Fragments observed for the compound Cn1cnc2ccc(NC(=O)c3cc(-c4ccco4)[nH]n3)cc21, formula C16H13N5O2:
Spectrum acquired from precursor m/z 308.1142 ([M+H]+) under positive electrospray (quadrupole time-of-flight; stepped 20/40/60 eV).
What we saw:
high [30-100%]: 308.1149 / 174.0670 / 148.0877
mid [5-30%]: 161.0352 / 149.0834 / 146.0721 / 133.0402 / 107.0607 / 106.0292 / 80.0497
low [0-5%]: 147.0794 / 132.0643 / 131.0586 / 105.0451
